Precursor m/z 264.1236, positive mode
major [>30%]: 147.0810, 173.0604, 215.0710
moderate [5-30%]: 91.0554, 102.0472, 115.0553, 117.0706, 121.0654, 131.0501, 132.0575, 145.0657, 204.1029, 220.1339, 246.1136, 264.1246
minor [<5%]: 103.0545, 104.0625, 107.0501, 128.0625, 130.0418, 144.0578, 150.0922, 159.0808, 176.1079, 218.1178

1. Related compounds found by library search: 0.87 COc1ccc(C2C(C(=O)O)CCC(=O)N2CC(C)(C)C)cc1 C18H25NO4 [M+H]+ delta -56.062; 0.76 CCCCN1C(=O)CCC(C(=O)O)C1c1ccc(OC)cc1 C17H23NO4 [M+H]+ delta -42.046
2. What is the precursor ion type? [M+H]+
3. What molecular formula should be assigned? C14H17NO4
4. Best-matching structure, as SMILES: COc1ccc(C2C(C(=O)O)CCC(=O)N2C)cc1
5. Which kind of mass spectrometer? Bruker timsTOF Pro 2
6. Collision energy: stepped 20/40/60 eV
7. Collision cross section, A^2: 160.9
